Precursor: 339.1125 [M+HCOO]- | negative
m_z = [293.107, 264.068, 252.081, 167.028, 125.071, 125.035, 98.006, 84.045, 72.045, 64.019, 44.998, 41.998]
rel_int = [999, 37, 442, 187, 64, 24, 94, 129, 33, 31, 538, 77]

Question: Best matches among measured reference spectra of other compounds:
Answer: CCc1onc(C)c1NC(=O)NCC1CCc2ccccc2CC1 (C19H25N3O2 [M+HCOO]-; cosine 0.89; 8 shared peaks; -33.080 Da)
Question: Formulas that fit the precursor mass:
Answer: C12H20ClFN2O3 (-1.2 ppm), C8H18F4N4OS (+1.9 ppm), C13H18N4O2S (-2.5 ppm), C13H24ClO3P (-2.9 ppm), C14H19N2O3P (+3.3 ppm); 15 CHNOPSFCl formulas within 5 ppm
Question: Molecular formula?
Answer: C13H18N4O2S
Question: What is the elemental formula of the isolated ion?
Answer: C14H19N4O4S-
Question: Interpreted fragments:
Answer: 293.107 C13H17N4O2S-; 167.028 C7H7N2OS-; 125.071 C6H9N2O-; 98.006 C4H4NS-; 84.045 C4H6NO-; 72.045 C3H6NO-; 64.019 C4H2N-; 41.998 CNO-
Question: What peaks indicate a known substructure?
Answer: 41.998 = cyanate
Question: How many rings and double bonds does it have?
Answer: 7
Question: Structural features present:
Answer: urea, thiazole
Question: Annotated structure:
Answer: CCc1onc(C)c1NC(=O)NC(C)c1ncc(C)s1
Question: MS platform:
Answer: Orbitrap ID-X
Question: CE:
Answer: NCE 15/20/60 merged
